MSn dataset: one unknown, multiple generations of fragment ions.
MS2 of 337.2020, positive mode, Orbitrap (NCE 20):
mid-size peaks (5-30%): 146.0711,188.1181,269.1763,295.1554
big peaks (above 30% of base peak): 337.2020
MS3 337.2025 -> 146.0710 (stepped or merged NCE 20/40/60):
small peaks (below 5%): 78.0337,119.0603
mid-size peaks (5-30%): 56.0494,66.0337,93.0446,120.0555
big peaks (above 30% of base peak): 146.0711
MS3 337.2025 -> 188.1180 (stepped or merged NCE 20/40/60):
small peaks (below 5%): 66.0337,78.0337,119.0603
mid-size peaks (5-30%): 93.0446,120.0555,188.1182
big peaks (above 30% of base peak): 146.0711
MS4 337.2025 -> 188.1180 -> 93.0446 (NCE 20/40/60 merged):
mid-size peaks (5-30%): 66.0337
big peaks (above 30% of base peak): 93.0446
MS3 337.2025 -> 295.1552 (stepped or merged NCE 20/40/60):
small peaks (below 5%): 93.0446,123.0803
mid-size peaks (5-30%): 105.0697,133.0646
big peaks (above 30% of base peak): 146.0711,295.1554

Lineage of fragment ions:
C20H25N4O+ -(C12H17NO)-> C8H8N3+
C20H25N4O+ -(C9H11NO)-> C11H14N3+
C20H25N4O+ -(C3H6)-> C17H19N4O+
Q: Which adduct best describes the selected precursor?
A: [M+H]+
Q: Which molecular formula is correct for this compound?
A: C20H24N4O
Q: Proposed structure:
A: N(CCc1nc2cccnc2n1C(C)C)C(=O)c1cc(C)cc(C)c1
Q: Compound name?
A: 3,5-DIMETHYL-N-{2-[3-(PROPAN-2-YL)-3H-IMIDAZO[4,5-B]PYRIDIN-2-YL]ETHYL}BENZAMIDE
